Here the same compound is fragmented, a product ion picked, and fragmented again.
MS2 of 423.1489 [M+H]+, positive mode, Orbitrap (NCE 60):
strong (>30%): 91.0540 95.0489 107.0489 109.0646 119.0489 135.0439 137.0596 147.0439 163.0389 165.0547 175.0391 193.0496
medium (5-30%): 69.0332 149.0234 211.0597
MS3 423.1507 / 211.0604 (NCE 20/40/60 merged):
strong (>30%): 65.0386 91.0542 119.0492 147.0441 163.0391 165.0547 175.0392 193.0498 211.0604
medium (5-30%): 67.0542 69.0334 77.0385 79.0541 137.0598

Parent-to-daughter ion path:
C17H27O12+, minus C7H16O7 gives C10H11O5+
Question: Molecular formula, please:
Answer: C17H26O12
Question: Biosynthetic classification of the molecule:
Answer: Terpenoids > Monoterpenoids > Iridoids monoterpenoids
Question: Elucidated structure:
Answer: C1(OC2OC=C(C(=O)OC)C3C(O)C(O)C(CO)C23)OC(CO)C(O)C(O)C1O
